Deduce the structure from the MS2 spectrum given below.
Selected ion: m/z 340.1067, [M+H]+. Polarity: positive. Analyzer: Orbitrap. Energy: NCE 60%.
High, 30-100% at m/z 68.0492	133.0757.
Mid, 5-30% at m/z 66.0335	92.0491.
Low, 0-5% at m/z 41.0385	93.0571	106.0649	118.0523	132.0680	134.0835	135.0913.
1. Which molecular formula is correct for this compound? C16H13F4N3O
2. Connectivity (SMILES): Cc1cc(C(=O)Nc2cccc(C(F)(F)F)c2F)nc(C2CC2)n1
